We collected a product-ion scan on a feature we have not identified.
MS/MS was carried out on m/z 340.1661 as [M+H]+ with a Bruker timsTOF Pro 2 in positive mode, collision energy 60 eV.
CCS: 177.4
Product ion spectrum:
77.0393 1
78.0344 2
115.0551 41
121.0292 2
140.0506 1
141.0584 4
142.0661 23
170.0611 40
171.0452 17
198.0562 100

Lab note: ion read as [M+H]+, so M = 340.1661 - 1.0073 = 339.1588 Da.
Mass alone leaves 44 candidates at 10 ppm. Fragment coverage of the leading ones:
C10H23FN7O3P +1.2 ppm, 89%
C19H21N3O3 +1.6 ppm, 100%
C9H19F2N9O3 +2.7 ppm, 81%
C10H26N7O2PS -5.3 ppm, 71%
C19H21N3O3 is favoured by the fragmentation data (+1.6 ppm; RDBE 11).
So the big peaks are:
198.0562 C12H8NO2+, loss of C7H14N2O
170.0611 C11H8NO+, loss of C8H14N2O2
142.0661 C10H8N+, loss of C9H14N2O3
141.0584 C10H7N+, loss of C9H15N2O3
These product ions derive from CN(CC(=O)N1CCCC1)C(=O)c1ccccc1Oc1cccnc1, molecular formula C19H21N3O3.
